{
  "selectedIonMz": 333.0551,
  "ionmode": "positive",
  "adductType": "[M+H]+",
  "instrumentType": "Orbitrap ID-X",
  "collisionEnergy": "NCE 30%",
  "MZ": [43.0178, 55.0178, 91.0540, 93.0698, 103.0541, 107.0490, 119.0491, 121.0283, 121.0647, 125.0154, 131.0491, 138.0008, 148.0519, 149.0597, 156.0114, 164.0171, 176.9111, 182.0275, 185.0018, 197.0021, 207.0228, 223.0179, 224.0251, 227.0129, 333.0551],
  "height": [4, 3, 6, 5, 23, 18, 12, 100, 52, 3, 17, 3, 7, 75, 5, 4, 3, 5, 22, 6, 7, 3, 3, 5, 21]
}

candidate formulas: C12H10F6O4 (-1.5 ppm), C10H13ClF4N4S (-2.2 ppm), C15H12N2O5S (+3.4 ppm); 49 CHNOPSFCl formulas within 5 ppm
formula: C15H12N2O5S
fragments: 185.0018 C6H5N2O3S+; 149.0597 C9H9O2+; 121.0647 C8H9O+; 121.0283 C7H5O2+; 103.0541 C8H7+
smiles: O=c1c2sccc2n(CC2COc3ccccc3O2)c(=O)n1O
